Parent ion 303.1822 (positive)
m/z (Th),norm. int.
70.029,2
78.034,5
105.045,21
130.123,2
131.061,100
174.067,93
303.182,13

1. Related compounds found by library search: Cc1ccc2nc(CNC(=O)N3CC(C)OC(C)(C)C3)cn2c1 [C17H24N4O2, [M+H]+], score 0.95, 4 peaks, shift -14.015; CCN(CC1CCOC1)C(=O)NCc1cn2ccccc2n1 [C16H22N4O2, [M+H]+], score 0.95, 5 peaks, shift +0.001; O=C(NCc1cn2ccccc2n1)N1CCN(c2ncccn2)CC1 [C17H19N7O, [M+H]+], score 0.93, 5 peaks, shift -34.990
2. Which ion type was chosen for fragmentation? [M+H]+
3. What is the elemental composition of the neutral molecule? C16H22N4O2
4. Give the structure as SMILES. c1c(CNC(=O)N2CCOC(C)(CC)C2)nc2ccccn12
5. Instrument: Bruker timsTOF Pro 2
6. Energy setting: stepped 20/40/60 eV
7. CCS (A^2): 175.3
